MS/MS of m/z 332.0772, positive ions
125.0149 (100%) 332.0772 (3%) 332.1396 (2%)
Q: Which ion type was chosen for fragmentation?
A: [M+H]+
Q: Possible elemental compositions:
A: C14H13ClF3N3O (0.0 ppm), C8H15ClFN5O6 (+1.3 ppm), C12H17F4NOS2 (+3.5 ppm); 38 CHNOPSFCl formulas within 5 ppm
Q: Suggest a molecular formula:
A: C14H13ClF3N3O
Q: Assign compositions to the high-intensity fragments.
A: 125.0149 C7H6Cl+
Q: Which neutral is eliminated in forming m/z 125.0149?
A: C7H8F3N3O
Q: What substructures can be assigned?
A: amide, benzene ring, pyrazole, trifluoromethyl, aryl chloride
Q: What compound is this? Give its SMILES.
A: Cc1nn(Cc2ccccc2Cl)c(C)c1NC(=O)C(F)(F)F
Q: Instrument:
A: Orbitrap ID-X
Q: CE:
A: 30% (normalized)
